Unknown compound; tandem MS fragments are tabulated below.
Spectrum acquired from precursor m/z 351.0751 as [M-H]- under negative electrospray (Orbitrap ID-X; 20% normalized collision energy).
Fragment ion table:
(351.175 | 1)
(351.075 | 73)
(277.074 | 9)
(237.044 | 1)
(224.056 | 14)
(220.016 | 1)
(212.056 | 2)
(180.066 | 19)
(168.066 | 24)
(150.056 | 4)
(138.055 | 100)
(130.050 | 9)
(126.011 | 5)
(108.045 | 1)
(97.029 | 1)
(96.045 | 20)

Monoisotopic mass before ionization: 352.0826
Fragment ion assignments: 277.074 C14H14ClN2O2-, 224.056 C10H10NO5-, 180.066 C9H10NO3-, 168.066 C8H10NO3-, 138.055 C7H8NO2-, 130.050 C5H8NO3-, 126.011 C6H5ClN-, 96.045 C5H6NO-
MolecularFormula: C16H17ClN2O5
Sum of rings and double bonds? 9
Predicted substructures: carboxylic acid, amide, lactam, benzene ring, aryl chloride
Structure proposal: O=C(NC1(C(=O)O)CCOC1)C1CC(=O)N(c2ccccc2Cl)C1
